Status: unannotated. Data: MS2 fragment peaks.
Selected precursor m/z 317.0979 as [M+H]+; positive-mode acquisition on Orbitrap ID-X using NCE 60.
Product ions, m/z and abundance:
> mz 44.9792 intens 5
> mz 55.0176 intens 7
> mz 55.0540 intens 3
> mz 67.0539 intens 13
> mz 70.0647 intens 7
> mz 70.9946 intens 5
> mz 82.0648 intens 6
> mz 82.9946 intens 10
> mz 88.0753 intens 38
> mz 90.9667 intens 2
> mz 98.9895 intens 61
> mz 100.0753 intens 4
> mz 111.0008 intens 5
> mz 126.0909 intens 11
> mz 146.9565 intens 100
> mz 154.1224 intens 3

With [M+H]+ as the ion type, we get M = 317.0979 - 1.0073 = 316.0906.
Formula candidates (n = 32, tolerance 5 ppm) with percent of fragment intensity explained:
C13H20N2O3S2 -2.9 ppm, 100%
C9H17FN2O9 -3.7 ppm, 69%
C11H20ClF2N2O2P -4.0 ppm, 70%
C13H17FN2O4S +4.2 ppm, 63%
The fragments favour C13H20N2O3S2 (-2.9 ppm; RDBE 5).
Main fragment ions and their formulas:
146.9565 C4H3O2S2+, loss of C9H18N2O
126.0909 C7H12NO+, loss of C6H9NO2S2
88.0753 C4H10NO+, loss of C9H11NO2S2
82.9946 C4H3S+, loss of C9H18N2O3S
67.0539 C5H7+, loss of C8H14N2O3S2
Solution: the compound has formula C13H20N2O3S2 and SMILES O=S(=O)(NCC1(N2CCOCC2)CCC1)c1cccs1.
